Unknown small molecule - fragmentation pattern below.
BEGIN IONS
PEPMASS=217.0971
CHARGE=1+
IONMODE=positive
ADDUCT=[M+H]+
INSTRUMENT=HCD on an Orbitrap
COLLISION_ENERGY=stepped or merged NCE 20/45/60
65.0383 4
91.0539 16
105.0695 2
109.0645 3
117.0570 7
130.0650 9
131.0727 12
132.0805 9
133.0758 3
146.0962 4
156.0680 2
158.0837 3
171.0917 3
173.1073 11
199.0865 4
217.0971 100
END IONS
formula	C12H12N2O2
smiles	Cc1ccc(-n2ncc(C(=O)O)c2C)cc1
name	5-methyl-1-(4-methylphenyl)-1H-pyrazole-4-carboxylic acid
